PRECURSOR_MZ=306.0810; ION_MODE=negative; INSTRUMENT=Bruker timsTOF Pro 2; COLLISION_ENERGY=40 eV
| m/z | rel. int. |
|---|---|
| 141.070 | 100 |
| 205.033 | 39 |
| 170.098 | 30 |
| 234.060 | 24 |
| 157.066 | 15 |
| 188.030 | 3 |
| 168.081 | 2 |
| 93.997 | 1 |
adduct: [M-H]-
formula: C15H17NO4S
smiles: Cc1ccc2cc(S(=O)(=O)N(C)C(C)C(=O)O)ccc2c1
